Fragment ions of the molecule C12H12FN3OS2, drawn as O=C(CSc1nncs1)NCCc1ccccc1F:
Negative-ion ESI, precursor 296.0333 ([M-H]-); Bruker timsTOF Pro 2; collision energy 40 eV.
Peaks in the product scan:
- +++ (over 30%): 116.958
- ++ (5 to 30%): 114.997
- + (up to 5%): 143.062,141.045
